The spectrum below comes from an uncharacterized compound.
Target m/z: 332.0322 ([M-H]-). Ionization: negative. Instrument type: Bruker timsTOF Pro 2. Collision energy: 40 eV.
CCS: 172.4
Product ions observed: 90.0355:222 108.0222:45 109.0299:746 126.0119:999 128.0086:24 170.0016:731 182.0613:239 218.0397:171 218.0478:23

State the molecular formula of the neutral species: C16H12ClNO5
Compound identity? 3-chloro-5-(2,3-dihydro-1,4-benzodioxine-2-amido)benzoic acid
Q: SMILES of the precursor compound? c1ccc2c(c1)OCC(C(=O)Nc1cc(Cl)cc(C(=O)O)c1)O2
